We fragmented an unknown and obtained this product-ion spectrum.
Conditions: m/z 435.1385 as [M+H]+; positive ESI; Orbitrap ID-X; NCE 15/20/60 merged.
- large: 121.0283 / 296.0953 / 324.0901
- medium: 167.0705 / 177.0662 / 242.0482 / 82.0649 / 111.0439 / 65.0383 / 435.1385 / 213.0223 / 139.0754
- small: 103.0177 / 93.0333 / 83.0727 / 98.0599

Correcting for [M+H]+, the parent compound comes out at 435.1385 - 1.0073 = 434.1312 Da.
formula_candidates=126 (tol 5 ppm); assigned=C21H23FN2O5S; error=+0.1 ppm; rdbe=11
Proposed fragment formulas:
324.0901 C15H18NO5S+, loss of C6H6FN
296.0953 C14H18NO4S+, loss of C7H6FNO
242.0482 C10H12NO4S+, loss of C11H12FNO
121.0283 C7H5O2+, loss of C14H19FN2O3S
82.0649 C5H8N+, loss of C16H16FNO5S
Parts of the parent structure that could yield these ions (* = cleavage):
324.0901 *C(=O)C1CCN(S(=O)(=O)c2cccc(C(=O)OCC)c2)CC1
296.0953 *C1CCN(S(=O)(=O)c2cccc(C(=O)OCC)c2)CC1
121.0283 *OC(=O)c1cccc(*)c1
82.0649 *C1CCN(*)CC1
Structure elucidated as CCOC(=O)c1cccc(S(=O)(=O)N2CCC(C(=O)Nc3ccc(F)cc3)CC2)c1; its formula is C21H23FN2O5S.
